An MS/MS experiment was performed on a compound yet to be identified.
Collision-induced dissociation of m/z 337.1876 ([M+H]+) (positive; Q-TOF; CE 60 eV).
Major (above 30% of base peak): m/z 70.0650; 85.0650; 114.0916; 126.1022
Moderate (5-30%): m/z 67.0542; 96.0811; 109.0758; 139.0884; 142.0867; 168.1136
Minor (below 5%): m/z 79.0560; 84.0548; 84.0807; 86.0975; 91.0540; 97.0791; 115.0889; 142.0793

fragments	168.1136 C8H14N3O+, 126.1022 C6H12N3+, 114.0916 C6H12NO+, 85.0650 C5H9O+, 70.0650 C4H8N+
diagnostic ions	84.0807 = tetrahydropyridinium (piperidine type)
formula	C16H24N4O4
smiles	Cc1nc(C2CCCN(C(=O)CN3CCCCC(O)C3=O)C2)no1
name	3-hydroxy-1-{2-[3-(5-methyl-1,2,4-oxadiazol-3-yl)piperidin-1-yl]-2-oxoethyl}azepan-2-one
